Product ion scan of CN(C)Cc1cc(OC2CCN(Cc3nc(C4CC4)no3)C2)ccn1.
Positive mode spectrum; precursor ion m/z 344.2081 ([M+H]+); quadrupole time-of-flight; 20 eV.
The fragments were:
82.065/76|125.071/66|153.103/480|164.119/87|192.114/808|344.209/999
Collision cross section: 181.5
